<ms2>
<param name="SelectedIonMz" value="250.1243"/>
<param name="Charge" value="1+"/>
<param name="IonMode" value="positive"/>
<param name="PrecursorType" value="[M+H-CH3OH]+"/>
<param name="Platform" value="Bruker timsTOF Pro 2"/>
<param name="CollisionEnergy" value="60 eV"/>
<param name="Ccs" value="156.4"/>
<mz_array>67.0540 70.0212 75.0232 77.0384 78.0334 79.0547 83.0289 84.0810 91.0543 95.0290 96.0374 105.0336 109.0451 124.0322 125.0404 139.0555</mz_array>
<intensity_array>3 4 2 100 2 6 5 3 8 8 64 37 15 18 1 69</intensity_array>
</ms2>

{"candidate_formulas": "C8H20FN7OS (-0.6 ppm), C15H20FNO3 (+1.8 ppm), C15H23NO2S (-6.1 ppm); 16 CHNOPSFCl formulas within 10 ppm", "formula": "C15H20FNO3", "precursor_ion": "C14H17FNO2+", "fragments": "139.0555 C8H8FO+, 96.0374 C6H5F+, 77.0384 C6H5+", "rdbe": "6", "smiles": "COCC1CCC1NC(=O)Cc1ccc(OC)c(F)c1", "name": "2-(3-fluoro-4-methoxyphenyl)-N-[(1R,2S)-2-(methoxymethyl)cyclobutyl]acetamide"}
